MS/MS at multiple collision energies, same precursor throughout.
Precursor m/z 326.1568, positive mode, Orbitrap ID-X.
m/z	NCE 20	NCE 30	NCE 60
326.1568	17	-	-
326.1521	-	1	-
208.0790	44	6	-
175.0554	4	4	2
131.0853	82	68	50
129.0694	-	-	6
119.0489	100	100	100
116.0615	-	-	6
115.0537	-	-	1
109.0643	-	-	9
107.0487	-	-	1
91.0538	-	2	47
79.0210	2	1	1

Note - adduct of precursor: [M+H]+. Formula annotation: C20H23NOS. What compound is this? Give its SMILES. c1cccc(C)c1C1CCN(C(=O)c2ccccc2C)CCS1.
